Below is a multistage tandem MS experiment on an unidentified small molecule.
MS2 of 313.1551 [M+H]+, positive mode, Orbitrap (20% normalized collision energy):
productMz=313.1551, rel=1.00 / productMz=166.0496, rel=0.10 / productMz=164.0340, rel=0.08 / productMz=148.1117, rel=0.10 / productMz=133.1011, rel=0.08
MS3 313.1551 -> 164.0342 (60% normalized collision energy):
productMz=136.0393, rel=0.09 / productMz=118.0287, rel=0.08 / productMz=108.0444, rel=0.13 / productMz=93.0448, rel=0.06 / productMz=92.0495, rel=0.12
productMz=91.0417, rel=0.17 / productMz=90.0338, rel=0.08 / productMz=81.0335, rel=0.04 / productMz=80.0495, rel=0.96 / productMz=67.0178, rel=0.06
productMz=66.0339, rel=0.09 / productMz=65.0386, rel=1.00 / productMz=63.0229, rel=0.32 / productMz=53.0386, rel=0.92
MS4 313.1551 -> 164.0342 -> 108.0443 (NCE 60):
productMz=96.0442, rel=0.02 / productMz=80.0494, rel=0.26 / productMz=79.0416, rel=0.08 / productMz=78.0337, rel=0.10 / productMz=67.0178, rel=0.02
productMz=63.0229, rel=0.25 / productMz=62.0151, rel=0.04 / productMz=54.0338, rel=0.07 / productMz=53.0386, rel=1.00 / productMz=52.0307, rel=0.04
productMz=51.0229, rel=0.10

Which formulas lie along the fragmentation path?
C18H21N2O3+ -(C10H15N)-> C8H6NO3+ -(C2O2)-> C6H6NO+
{"formula": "C18H20N2O3", "name": "6-methyl-5-({[4-(propan-2-yl)phenyl]methyl}carbamoyl)pyridine-3-carboxylic acid", "smiles": "Cc1ncc(C(=O)O)cc1C(=O)NCc1ccc(C(C)C)cc1"}
